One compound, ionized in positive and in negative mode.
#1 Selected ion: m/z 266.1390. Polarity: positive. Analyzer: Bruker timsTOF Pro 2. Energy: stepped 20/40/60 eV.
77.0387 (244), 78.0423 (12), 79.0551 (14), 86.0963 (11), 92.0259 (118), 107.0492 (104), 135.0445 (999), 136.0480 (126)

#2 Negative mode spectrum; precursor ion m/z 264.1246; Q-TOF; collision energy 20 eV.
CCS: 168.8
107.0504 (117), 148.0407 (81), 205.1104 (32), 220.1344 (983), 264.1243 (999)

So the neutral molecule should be 265.1317 from 266.1390 as [M+H]+; 265.1319 from 264.1246 as [M-H]-.
FORMULA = C14H19NO4
FRAGMENTS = from the [M-H]- precursor, 220.1344 C13H18NO2-; 205.1104 C12H15NO2-; 148.0407 C8H6NO2-; 107.0504 C7H7O-
SMILES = COc1ccc(C(=O)NC(C(=O)O)C(C)(C)C)cc1
